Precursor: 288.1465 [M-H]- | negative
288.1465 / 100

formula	C14H19N5O2
instrument	Orbitrap ID-X
collision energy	NCE 20
